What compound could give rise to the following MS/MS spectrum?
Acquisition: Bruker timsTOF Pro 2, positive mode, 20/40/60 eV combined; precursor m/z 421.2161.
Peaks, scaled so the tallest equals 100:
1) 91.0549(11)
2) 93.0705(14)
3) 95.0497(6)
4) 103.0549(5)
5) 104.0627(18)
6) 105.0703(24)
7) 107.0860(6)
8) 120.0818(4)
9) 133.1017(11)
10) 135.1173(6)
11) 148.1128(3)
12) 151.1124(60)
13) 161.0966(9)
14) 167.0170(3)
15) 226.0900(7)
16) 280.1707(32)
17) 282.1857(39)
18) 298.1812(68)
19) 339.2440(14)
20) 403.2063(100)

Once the [M+H]+ adduct is accounted for, M = 421.2161 - 1.0073 = 420.2088 Da.
111 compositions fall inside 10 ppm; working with C22H32N2O4S (+1.3 ppm; RDBE 8).
Product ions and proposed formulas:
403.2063 C22H31N2O3S+, loss of water (H2O)
298.1812 C19H24NO2+, loss of C3H9NO2S
282.1857 C19H24NO+, loss of C3H9NO3S
280.1707 C19H22NO+, loss of C3H11NO3S
151.1124 C10H15O+, loss of C12H18N2O3S
Fragment-to-structure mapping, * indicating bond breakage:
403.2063 *C12CC3CC(C1)CC(C(=O)NCc1ccc(CS(=O)(=O)NC(C)C)cc1)(C3)C2
298.1812 *Cc1ccc(CNC(=O)C23CC4CC(CC(O)(C4)C2)C3)cc1
282.1857 *Cc1ccc(CNC(=O)C23CC4CC(CC(*)(C4)C2)C3)cc1
280.1707 *Cc1ccc(CNC(=O)C23CC4CC(CC(*)(C4)C2)C3)cc1
In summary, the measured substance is CC(C)NS(=O)(=O)Cc1ccc(CNC(=O)C23CC4CC(CC(O)(C4)C2)C3)cc1, of composition C22H32N2O4S.
